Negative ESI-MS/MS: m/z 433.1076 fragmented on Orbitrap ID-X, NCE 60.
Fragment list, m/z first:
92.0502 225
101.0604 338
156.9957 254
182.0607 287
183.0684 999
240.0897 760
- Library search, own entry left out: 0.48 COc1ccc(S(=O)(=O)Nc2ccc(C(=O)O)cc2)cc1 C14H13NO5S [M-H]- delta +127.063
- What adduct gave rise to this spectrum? [M-H]-
- Write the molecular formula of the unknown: C20H22N2O7S
- Best-matching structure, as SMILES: CC(C)(C)C(=O)Oc1ccc(S(=O)(=O)Nc2ccccc2C(=O)NCC(=O)O)cc1
- Compound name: Sivelestat
